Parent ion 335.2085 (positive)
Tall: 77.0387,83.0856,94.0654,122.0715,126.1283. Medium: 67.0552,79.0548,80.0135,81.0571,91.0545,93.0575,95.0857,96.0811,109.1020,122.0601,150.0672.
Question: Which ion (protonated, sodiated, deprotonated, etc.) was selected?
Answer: [M+H]+
Question: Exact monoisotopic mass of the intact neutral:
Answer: 334.2005
Question: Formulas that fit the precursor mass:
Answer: C17H26N4O3 (+2.2 ppm), C15H31N2O4P (-2.8 ppm), C12H27ClN8O (+4.8 ppm); 20 CHNOPSFCl formulas within 10 ppm
Question: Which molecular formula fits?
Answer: C17H26N4O3
Question: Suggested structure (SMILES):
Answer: n1n[nH]c2c1CC(C(=O)NC(CC1CCCCC1)C(=O)OC)CC2
Question: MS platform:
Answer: Bruker timsTOF Pro 2
Question: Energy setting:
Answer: 60 eV
Question: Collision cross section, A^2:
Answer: 189.0
